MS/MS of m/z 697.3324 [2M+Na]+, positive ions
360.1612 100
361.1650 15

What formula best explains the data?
C18H27NO3S
Which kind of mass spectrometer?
Bruker timsTOF Pro 2
Collision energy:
60 eV
Collision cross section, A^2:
286.3
